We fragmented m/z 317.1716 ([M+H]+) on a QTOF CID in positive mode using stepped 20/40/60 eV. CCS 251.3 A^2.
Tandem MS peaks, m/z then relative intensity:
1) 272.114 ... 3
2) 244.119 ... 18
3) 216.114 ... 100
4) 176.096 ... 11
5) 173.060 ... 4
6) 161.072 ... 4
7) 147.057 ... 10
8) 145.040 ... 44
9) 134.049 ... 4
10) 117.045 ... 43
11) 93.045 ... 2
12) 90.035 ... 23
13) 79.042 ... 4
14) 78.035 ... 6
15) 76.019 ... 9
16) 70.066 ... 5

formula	C15H20N6O2
smiles	CCNC(=O)C(NC(=O)c1cncc(-n2ccnn2)c1)C(C)C
